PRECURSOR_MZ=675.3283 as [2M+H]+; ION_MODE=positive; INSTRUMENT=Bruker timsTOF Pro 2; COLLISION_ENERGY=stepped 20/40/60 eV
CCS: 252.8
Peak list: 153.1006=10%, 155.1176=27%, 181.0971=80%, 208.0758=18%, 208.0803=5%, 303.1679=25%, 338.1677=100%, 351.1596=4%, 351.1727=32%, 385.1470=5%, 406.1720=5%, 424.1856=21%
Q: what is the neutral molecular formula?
C17H21F2N3O2
PRECURSOR_FORMULA:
C34H43F4N6O4+
Proposed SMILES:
CN1CC2C(CCCN2C(=O)NC(c2ccccc2)C(F)F)C1=O
